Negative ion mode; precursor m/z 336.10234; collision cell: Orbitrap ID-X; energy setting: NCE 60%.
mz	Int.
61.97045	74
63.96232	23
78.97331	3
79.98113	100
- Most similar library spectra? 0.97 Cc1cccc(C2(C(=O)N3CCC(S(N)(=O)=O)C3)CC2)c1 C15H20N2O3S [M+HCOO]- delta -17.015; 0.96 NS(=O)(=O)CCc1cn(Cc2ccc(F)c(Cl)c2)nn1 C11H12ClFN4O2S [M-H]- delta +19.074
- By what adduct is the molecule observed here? [M-H]-
- Anyone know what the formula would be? C15H19N3O4S
- Precursor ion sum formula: C15H18N3O4S-
- Resolved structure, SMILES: NS(=O)(=O)C1CCN(C(=O)c2ccc(C(=O)NC3CC3)cc2)C1
